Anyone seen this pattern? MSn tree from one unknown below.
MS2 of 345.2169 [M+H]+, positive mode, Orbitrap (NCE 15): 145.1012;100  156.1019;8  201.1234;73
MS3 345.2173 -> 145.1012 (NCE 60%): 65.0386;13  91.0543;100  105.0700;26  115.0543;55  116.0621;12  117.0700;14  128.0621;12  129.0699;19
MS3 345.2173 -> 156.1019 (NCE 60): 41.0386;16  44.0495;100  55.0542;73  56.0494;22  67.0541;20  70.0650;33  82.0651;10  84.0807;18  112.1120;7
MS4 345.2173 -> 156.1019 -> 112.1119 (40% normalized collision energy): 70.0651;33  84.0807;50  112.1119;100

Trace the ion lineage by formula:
C20H29N2O3+ -(C9H16N2O3)-> C11H13+
C20H29N2O3+ -(C12H15NO)-> C8H14NO2+ -(CO2)-> C7H14N+
Question: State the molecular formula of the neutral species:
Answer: C20H28N2O3
Question: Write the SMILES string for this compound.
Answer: CC1CC(CO)CN(C(=O)C(=O)NC2CC(C)(C)c3ccccc32)C1
